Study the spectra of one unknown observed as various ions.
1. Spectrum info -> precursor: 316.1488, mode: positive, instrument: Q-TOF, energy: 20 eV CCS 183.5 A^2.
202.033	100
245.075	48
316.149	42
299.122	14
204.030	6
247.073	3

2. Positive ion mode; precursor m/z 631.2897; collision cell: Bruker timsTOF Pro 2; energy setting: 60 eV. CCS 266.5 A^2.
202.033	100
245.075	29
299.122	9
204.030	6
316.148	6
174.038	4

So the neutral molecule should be 315.1415 from 316.1488 as [M+H]+, 315.1412 from 631.2897 as [2M+H]+.
Write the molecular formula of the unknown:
C17H21N3OS
Exercise: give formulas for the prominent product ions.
from the [2M+H]+ precursor, 316.148 C17H22N3OS+, 299.122 C17H19N2OS+, 245.075 C13H13N2OS+, 202.033 C11H8NOS+, 174.038 C10H8NS+
Annotation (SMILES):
Cc1nc(-c2ccc(C(=O)N3CCNC(C)(C)C3)cc2)cs1
Identify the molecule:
3,3-dimethyl-1-[4-(2-methyl-1,3-thiazol-4-yl)benzoyl]piperazine
